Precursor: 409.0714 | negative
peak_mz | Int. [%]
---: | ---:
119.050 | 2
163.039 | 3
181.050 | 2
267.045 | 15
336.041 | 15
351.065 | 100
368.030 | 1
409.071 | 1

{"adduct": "[M-H]-", "formula": "C20H14F4O5", "fragments": "351.065 C18H11F4O3-", "smiles": "CCc1cc2c(=O)c(-c3ccc(F)cc3)c(C(F)(F)F)oc2cc1OCC(=O)O", "instrument": "Orbitrap ID-X", "collision_energy": "NCE 15/20/60 merged"}
